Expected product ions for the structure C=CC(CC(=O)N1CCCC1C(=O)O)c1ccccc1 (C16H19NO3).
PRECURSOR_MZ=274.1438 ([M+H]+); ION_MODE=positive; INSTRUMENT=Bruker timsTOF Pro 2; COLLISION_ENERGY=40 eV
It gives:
70.0657 ... 49 "C4H8N+"
91.0546 ... 48 "C7H7+"
103.0548 ... 4 "C8H7+"
114.0554 ... 8 "C5H8NO2+"
115.0547 ... 34 "C9H7+"
117.0702 ... 100 "C9H9+"
129.0703 ... 8 "C10H9+"
131.0859 ... 38 "C10H11+"
Ion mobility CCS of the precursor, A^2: 162.2
